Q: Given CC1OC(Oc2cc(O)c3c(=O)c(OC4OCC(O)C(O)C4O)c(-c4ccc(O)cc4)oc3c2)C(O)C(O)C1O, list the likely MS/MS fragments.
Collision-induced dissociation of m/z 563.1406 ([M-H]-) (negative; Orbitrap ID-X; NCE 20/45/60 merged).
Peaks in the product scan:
strong (>30%): 255.029 [C14H7O5-] 283.023 [C15H7O6-] 285.039 [C15H9O6-]
medium (5-30%): 284.031 [C15H8O6-] 430.088 [C21H18O10-] 563.139 [C26H27O14-]
weak (<5%): 213.055 227.034 417.080 [C20H17O10-]
